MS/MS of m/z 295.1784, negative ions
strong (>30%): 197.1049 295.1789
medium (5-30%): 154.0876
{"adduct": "[M-H]-", "neutral_mass": "296.1848", "candidate_formulas": "C12H29N2O4P (-2.8 ppm), C14H24N4O3 (+2.8 ppm), C9H25ClN8O (+5.7 ppm), C14H27ClF2N2 (+8.8 ppm); 13 CHNOPSFCl formulas within 10 ppm", "formula": "C14H24N4O3", "fragments": "197.1049 C8H13N4O2-, 154.0876 C8H12NO2-", "smiles": "COCCn1ccc(NC(=O)CNC(=O)CC(C)(C)C)n1", "instrument": "Bruker timsTOF Pro 2", "collision_energy": "20 eV", "ccs": "182.8"}
